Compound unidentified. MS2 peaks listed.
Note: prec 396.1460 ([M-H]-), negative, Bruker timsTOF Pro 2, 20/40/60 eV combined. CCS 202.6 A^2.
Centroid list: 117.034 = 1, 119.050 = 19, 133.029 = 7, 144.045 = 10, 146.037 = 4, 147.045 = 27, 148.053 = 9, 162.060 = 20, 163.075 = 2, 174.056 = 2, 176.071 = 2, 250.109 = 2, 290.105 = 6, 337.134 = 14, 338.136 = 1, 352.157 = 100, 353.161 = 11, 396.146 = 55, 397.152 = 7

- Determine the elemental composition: C22H23NO6
- Structure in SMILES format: COc1cc2c(cc1OC)C(CC(=O)O)N(C(=O)C1Cc3ccccc3O1)CC2
